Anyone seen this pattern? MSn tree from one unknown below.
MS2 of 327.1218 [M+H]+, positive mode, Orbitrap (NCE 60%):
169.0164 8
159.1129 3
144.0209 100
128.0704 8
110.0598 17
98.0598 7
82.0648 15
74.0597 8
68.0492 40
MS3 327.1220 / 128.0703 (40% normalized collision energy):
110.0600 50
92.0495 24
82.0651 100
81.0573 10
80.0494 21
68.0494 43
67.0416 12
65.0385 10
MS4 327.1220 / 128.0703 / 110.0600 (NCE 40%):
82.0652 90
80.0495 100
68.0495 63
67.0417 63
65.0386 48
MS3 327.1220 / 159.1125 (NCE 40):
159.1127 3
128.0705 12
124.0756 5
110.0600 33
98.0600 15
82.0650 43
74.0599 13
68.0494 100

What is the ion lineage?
C14H20ClN4O3+, minus C8H10ClN3O gives C6H10NO2+, minus H2O gives C6H8NO+
C14H20ClN4O3+, minus C7H5ClN2O gives C7H15N2O2+
Q: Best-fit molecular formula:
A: C14H19ClN4O3
Q: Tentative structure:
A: CNC(=O)CC1CN(C(=O)NCc2ncccc2Cl)CC1O
